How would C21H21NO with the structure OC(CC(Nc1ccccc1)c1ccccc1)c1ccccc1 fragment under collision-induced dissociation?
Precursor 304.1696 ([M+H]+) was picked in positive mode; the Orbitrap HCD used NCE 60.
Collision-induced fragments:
77.0382  2 (C6H5+) / 79.0538  100 (C6H7+) / 91.0538  81 (C7H7+)
94.0647  27 (C6H8N+) / 95.0487  5 / 104.0491  2 (C7H6N+)
105.0695  36 (C8H9+) / 107.0487  43 (C7H7O+) / 115.0539  3 (C9H7+)
182.0962  7 (C13H12N+)
